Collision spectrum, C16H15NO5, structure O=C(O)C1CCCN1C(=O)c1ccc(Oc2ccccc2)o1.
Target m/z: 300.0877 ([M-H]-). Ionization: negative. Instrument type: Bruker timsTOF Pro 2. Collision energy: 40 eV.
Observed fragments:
+++ (>30%): 92.998 [C5HO2-],162.056 [C9H8NO2-]
++ (5-30%): 91.990 [C5O2-],93.035 [C6H5O-],134.024 [C7H4NO2-],180.067 [C9H10NO3-]
+ (<5%): 78.035 [C5H4N-]
Collision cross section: 168.5
